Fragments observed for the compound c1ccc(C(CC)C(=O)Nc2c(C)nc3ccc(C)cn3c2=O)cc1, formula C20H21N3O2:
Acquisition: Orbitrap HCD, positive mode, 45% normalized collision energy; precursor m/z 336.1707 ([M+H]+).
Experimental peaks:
m/z (Th),relative abundance (%),Annotation
147.0914,100,C9H11N2+
91.0540,70,C7H7+
190.0973,45,C10H12N3O+
119.0853,18,C9H11+
336.1703,15,C20H22N3O2+
145.0758,13,C9H9N2+
200.0816,9,C11H10N3O+
135.0915,6,
292.1807,5,C19H22N3+
162.1024,5,C9H12N3+
133.0758,5,C8H9N2+
110.0598,4,
263.1418,4,
174.1026,3,C10H12N3+
318.1602,2,C20H20N3O+
